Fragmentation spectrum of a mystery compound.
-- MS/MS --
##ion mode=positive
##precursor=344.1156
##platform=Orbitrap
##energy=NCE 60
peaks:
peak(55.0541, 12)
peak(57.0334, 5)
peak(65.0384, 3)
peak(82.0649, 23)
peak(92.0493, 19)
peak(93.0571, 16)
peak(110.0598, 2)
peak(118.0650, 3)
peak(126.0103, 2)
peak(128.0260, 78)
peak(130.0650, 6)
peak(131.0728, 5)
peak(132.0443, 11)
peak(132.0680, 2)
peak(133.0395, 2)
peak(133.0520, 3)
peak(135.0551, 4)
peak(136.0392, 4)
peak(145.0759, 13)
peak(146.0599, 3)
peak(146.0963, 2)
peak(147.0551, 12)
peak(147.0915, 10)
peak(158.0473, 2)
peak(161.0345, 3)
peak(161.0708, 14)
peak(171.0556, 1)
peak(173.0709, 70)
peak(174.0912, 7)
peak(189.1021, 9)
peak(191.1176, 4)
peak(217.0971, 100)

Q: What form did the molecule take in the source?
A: [M+H]+
Q: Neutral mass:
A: 343.1088
Q: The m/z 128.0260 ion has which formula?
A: C6H7ClN+
Q: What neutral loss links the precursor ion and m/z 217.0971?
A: C6H6ClN
Q: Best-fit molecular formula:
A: C18H18ClN3O2
Q: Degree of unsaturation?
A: 11
Q: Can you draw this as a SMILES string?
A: O=C(Nc1cccc(N2CCCCC2=O)c1)Nc1ccccc1Cl
